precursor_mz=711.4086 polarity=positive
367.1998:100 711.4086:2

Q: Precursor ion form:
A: [2M+Na]+
Q: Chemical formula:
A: C20H28N2O3
Q: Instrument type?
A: Bruker timsTOF Pro 2
Q: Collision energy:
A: 20 eV
Q: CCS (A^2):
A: 260.1
